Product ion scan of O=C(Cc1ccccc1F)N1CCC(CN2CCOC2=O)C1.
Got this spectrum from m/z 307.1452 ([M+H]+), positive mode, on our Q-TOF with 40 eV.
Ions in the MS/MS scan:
* 82.066: 9 [C5H8N+]
* 84.081: 13 [C5H10N+]
* 88.040: 4 [C3H6NO2+]
* 100.040: 22 [C4H6NO2+]
* 109.045: 99 [C7H6F+]
* 142.087: 26 [C7H12NO2+]
* 154.087: 12 [C8H12NO2+]
* 171.113: 100 [C8H15N2O2+]
CCS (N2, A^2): 166.1
